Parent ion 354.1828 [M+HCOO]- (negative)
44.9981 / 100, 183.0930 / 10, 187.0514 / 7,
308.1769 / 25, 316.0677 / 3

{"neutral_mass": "309.1841", "candidate_formulas": "C19H23N3O (+1.6 ppm), C11H27N5O3S (+3.7 ppm), C18H28ClNO (-4.4 ppm); 8 CHNOPSFCl formulas within 5 ppm", "formula": "C19H23N3O", "smiles": "O=C(Nc1ccc(Nc2ccccc2)cc1)NC1CCCCC1", "instrument": "Orbitrap ID-X", "collision_energy": "NCE 20"}
